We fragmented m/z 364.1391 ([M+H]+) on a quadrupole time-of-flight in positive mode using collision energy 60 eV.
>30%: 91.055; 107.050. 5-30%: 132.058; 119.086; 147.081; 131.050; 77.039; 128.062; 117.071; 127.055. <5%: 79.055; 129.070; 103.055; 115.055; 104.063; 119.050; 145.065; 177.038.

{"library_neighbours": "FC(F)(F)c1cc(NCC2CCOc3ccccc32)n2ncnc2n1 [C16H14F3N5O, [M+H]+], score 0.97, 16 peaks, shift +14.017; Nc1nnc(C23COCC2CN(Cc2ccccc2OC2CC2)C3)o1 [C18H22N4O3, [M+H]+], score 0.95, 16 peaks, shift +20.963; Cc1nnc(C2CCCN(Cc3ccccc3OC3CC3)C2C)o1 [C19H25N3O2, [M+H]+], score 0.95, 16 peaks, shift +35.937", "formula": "C17H16F3N5O", "smiles": "c1cccc2c1OCCC2CNc1cc(C)nc2nc(C(F)(F)F)nn12"}
